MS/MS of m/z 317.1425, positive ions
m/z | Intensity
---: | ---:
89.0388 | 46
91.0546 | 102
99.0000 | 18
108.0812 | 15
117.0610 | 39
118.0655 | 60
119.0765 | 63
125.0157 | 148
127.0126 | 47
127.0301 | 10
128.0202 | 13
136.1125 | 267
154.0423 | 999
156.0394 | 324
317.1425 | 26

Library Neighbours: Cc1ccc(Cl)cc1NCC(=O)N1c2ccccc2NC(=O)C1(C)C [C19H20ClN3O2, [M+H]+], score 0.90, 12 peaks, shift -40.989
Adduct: [M+H]+
Formula: C18H21ClN2O
Diagnostic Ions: 125.0157 = chlorobenzyl, 91.0546 = benzyl/tropylium
Smiles: CCc1cccc(C)c1NC(=O)CNc1cccc(Cl)c1C
Instrument: Bruker timsTOF Pro 2
Collision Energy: stepped 20/40/60 eV
Ccs: 176.9
